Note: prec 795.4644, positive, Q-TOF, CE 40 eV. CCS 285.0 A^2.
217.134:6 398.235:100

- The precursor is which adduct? [2M+H]+
- Anyone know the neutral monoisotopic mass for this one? 397.2278
- Assigned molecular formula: C22H28FN5O
- Formula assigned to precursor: C44H57F2N10O2+
